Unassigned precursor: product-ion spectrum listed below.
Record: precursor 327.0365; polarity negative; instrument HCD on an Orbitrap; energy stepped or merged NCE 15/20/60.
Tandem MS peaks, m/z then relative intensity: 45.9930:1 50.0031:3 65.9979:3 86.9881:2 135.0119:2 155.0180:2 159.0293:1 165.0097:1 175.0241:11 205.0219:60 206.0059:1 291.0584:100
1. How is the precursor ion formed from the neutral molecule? [M+Cl]-
2. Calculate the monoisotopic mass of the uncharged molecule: 292.0671
3. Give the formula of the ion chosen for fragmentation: C11H11ClF3N2O4-
4. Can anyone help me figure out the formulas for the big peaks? 291.0584 C11H10F3N2O4-
5. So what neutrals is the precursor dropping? ClH (hydrogen chloride) to 291.0584
6. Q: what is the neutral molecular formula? C11H11F3N2O4
7. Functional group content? amide; alcohol; nitro; benzene ring; trifluoromethyl
8. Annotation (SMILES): CC(C)(O)C(=O)Nc1ccc([N+](=O)[O-])c(C(F)(F)F)c1
9. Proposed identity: Hydroxyflutamide
